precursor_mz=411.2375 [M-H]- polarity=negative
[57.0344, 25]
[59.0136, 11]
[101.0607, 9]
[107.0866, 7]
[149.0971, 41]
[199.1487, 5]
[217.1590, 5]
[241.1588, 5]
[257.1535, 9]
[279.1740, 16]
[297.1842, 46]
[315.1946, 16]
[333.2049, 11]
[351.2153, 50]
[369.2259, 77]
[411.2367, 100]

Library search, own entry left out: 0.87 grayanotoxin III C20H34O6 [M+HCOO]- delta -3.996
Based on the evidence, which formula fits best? C22H36O7
Assigned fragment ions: 369.2259 C20H33O6-, 351.2153 C20H31O5-, 297.1842 C20H25O2-
What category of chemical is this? Prenol lipids / Diterpenoids
Structure, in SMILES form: CC(=O)OC1C2CCC3C(C)(O)C4CC(O)C(C)(C)C4(O)C(O)CC13CC2(C)O
Name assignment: Grayanotoxin i
From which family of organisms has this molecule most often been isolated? Ericaceae
Instrument: Orbitrap ID-X, MSn scans merged into one pseudo-MS2
Energy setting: merged NCE 20/30/40/45/60
